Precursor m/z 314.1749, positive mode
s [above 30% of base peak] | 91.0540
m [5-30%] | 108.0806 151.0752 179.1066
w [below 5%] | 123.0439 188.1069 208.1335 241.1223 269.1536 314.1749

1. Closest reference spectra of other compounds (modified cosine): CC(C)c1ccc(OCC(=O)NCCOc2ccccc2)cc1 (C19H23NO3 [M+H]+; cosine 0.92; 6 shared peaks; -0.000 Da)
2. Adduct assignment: [M+H]+
3. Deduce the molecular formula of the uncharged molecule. C19H23NO3
4. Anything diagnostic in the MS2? 91.0540 = benzyl/tropylium
5. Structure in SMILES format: c1ccccc1CNC(=O)Cc1ccc(OCC)c(OCC)c1
6. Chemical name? N-benzyl-2-(3,4-diethoxyphenyl)acetamide
7. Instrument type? Orbitrap ID-X
8. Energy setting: NCE 30
